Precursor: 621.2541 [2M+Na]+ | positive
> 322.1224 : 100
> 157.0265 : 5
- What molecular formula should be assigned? C18H18FNO2
- Fragment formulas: 157.0265 C8H6NaO2+
- What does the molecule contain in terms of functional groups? amide, phenol, benzene ring, pyrrolidine, aryl fluoride
- Please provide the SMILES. c1ccc(O)c(CC(=O)N2CCC(c3cccc(F)c3)C2)c1
- Identify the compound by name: 1-[3-(3-fluorophenyl)pyrrolidin-1-yl]-2-(2-hydroxyphenyl)ethan-1-one
- Instrument: Bruker timsTOF Pro 2
- CE: 40 eV
- CCS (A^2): 240.8
